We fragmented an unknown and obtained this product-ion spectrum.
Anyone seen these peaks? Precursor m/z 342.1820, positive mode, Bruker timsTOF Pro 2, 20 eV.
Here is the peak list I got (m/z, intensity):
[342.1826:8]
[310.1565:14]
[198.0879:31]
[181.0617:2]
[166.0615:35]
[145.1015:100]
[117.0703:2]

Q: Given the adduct [M+H]+, what is the neutral mass? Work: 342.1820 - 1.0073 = 341.1747 Da.
How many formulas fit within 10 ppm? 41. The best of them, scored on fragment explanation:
C16H24FN3O4 -1.1 ppm, 100%
C19H23N3O3 +2.3 ppm, 100%
C14H24ClN7O +4.8 ppm, 99%
C16H27N3O3S -7.6 ppm, 92%
Tie-break: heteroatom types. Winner C19H23N3O3 (+2.3 ppm, RDBE 10); runner-up C16H24FN3O4 needs more element kinds.
Fragment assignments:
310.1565 C18H20N3O2+, loss of methanol (CH4O)
198.0879 C8H12N3O3+, loss of C11H12
166.0615 C7H8N3O2+, loss of C12H16O
145.1015 C11H13+, loss of C8H11N3O3
Cleavage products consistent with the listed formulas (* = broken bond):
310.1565 *CCn1nc(C(=O)NC2CCCCc3ccccc32)ccc1=O
198.0879 *NC(=O)c1ccc(=O)n(CCOC)n1
166.0615 *CCn1nc(C(=O)N*)ccc1=O
145.1015 *C1CCCCc2ccccc21
These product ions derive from COCCn1nc(C(=O)NC2CCCCc3ccccc32)ccc1=O, molecular formula C19H23N3O3.
